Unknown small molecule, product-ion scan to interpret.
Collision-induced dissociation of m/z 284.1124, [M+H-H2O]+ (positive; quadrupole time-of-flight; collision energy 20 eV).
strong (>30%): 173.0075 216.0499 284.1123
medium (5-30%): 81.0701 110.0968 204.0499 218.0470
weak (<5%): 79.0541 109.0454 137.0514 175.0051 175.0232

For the [M+H-H2O]+ case the neutral comes to 284.1124 + 17.0033 = 301.1157 Da.
With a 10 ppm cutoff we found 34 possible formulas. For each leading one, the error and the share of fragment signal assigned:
C7H20FN7OS2 +0.7 ppm, 94%
C12H14F3N5O +2.1 ppm, 96%
C14H20FNO3S +3.0 ppm, 96%
C8H21FN5O2PS +6.4 ppm, 95%
C7H17F2N7O2S +8.1 ppm, 95%
Spectrum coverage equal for C14H20FNO3S and C12H14F3N5O. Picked C14H20FNO3S, +3.0 ppm, RDBE 5.
Main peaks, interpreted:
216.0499 C9H11FNO2S+, loss of C5H8
204.0499 C8H11FNO2S+, loss of C6H8
173.0075 C7H6FO2S+, loss of C7H13N
110.0968 C7H12N+, loss of C7H7FO2S
109.0454 C7H6F+, loss of C7H13NO2S; fluorobenzyl
81.0701 C6H9+, loss of C8H10FNO2S
Answer: 2-fluoro-N-[(1-hydroxycyclopentyl)methyl]-N,5-dimethylbenzene-1-sulfonamide; C14H20FNO3S; Cc1ccc(F)c(S(=O)(=O)N(C)CC2(O)CCCC2)c1
